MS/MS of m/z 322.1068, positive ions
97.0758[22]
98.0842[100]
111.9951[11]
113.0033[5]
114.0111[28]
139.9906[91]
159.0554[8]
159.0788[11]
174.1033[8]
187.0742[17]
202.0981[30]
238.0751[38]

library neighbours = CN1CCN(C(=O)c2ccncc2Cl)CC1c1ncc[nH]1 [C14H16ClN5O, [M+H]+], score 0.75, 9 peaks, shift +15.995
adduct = [M+H]+
candidate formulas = C7H15F4N7OS (+0.1 ppm), C11H19N3O6S (+0.2 ppm), C14H16ClN5O2 (+0.8 ppm), C12H15N7O2S (-4.0 ppm); 63 CHNOPSFCl formulas within 10 ppm
formula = C14H16ClN5O2
smiles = Cc1noc(C2CN(C(=O)c3ccncc3Cl)CCN2C)n1
instrument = Bruker timsTOF Pro 2
collision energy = 40 eV
ccs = 173.4
